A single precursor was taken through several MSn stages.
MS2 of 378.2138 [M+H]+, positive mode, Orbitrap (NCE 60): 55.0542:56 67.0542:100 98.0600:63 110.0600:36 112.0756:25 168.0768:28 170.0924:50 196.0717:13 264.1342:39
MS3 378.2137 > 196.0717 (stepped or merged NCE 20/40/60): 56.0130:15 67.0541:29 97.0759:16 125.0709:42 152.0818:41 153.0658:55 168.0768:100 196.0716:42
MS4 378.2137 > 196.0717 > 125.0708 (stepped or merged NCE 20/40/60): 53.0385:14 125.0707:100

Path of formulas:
C18H28N5O4+ -(C10H18N2O)-> C8H10N3O3+ -(C2HNO2)-> C6H9N2O+
1. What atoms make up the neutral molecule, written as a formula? C18H27N5O4
2. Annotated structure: O=C(C1CCN(C(=O)N2CCCC2)CC1)N1CCC(c2n[nH]c(=O)o2)CC1
